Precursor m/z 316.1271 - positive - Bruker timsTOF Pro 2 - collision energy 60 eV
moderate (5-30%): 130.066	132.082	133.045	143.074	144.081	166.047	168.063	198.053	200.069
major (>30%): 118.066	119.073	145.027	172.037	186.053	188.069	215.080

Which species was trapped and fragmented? [M+H]+
Elemental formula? C14H16F3N3O2
Tentative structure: NC(=O)CC(=O)N1CCN(c2ccc(C(F)(F)F)cc2)CC1
